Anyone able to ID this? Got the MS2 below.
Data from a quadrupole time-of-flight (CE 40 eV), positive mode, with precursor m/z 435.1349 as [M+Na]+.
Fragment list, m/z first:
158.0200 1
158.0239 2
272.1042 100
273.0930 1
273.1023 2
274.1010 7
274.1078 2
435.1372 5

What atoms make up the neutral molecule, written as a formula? C14H28N4O6S2. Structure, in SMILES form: CC(NS(C)(=O)=O)C(=O)NC1CC(N(C)C(=O)C(C)(C)NS(C)(=O)=O)C1.
